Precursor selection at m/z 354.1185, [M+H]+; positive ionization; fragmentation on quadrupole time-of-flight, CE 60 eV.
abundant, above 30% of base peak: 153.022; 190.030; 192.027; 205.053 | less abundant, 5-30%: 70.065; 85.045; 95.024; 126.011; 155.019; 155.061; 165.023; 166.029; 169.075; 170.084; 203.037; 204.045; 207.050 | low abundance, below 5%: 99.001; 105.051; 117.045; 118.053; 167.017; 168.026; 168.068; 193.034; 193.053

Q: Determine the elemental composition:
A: C17H18ClF2N3O
Q: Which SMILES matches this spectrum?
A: O=C(C1CCC(F)(F)C1)N1CCCC1c1nc2cc(Cl)ccc2[nH]1
